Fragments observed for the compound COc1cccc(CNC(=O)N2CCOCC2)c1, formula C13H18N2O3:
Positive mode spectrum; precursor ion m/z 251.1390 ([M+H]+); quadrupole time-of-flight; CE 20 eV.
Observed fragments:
[70.0656, 4.5],[88.0757, 100.0],[114.0554, 18.6],[121.0652, 60.6],[251.1393, 26.1]
CCS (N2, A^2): 157.9
